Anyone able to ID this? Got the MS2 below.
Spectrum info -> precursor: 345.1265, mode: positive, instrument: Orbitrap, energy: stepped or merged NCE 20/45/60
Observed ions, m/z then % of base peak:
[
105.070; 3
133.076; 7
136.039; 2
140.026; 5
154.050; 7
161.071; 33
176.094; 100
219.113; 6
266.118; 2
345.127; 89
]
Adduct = [M+H]+
Formula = C18H20N2O3S
Smiles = Cc1cccc(CS(=O)(=O)Nc2ccc3c(c2)CCC(=O)N3C)c1
